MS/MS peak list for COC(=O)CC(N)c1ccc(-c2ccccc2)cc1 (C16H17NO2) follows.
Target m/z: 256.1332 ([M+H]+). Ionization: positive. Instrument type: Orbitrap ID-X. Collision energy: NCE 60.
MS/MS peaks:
tall [over 30%]: 181.0648 182.0726 197.0960 [C14H13O+] | medium [5 to 30%]: 141.0698 153.0698 [C12H9+] 154.0776 [C12H10+] 165.0699 [C13H9+] 167.0855 [C13H11+] | short [up to 5%]: 91.0541 [C7H7+] 152.0622 [C12H8+] 169.1012 [C13H13+] 178.0778 [C14H10+] 179.0856 [C14H11+]
